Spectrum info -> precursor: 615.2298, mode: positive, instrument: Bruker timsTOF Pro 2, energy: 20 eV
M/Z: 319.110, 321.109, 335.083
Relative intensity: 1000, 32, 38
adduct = [2M+Na]+
formula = C14H20N2O3S
